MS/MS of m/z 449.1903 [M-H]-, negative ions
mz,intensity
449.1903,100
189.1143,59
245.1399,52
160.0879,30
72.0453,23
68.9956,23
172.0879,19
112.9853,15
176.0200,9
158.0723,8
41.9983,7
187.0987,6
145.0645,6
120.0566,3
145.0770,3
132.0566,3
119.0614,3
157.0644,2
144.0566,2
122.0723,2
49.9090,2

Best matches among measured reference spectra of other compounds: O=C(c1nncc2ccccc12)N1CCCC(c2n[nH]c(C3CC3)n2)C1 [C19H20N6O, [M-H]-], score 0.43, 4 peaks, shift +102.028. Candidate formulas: C15H35N2O11P (-0.6 ppm), C17H30N4O10 (+3.1 ppm), C21H25F3N6O2 (-3.4 ppm), C17H29F2N6O4P (+4.4 ppm); 95 CHNOPSFCl formulas within 5 ppm. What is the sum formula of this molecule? C21H25F3N6O2. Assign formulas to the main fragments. 245.1399 C13H17N4O-; 189.1143 C10H13N4-; 172.0879 C10H10N3-; 160.0879 C9H10N3-; 158.0723 C9H8N3-; 72.0453 C3H6NO-; 68.9956 CF3-; 41.9983 CNO-. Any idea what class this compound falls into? Organoheterocyclic compounds / Pyridopyrimidines. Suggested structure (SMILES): CCC(=O)N1CCC(Nc2ncnc3c2CN(c2cnc(OC)c(C(F)(F)F)c2)CC3)C1. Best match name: Leniolisib. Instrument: Orbitrap ID-X, MSn scans merged into one pseudo-MS2. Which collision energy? stepped or merged NCE 20/40/45/60.
